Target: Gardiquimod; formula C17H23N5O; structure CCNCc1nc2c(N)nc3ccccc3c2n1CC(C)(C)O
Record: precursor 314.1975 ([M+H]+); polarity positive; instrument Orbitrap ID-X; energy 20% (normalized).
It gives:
strong (>30%): 314.1982 269.1403
medium (5-30%): 251.1296
